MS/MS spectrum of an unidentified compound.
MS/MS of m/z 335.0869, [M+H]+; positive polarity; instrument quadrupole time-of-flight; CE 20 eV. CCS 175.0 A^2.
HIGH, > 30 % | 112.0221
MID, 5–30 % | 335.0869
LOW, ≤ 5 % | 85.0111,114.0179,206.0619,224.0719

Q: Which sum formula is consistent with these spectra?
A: C16H15FN2O3S
Q: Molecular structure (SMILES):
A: Cc1ncsc1COC(=O)c1cc(N2CCCC2=O)ccc1F
